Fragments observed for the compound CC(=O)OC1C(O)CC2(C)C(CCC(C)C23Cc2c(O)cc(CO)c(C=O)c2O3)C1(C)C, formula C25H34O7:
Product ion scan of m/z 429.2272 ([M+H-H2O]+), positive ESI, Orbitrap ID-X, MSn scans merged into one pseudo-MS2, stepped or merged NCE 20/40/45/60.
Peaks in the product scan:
- LARGE, > 30 %: 77.0385 [C6H5+] 163.0391 [C9H7O3+] 429.2277 [C25H33O6+]
- MEDIUM, 5–30 %: 79.0542 [C6H7+] 89.0386 [C7H5+] 95.0491 [C6H7O+] 107.0491 [C7H7O+] 135.0441 [C8H7O2+]
